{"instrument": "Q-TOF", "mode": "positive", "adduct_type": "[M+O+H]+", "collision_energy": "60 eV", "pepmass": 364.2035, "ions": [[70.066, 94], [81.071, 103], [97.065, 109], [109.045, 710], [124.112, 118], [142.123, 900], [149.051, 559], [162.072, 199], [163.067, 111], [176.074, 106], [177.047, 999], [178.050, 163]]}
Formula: C19H26FN3O2
Smiles: Cc1ccc(-c2noc(CCCN3CCCC(CO)CC3)n2)cc1F
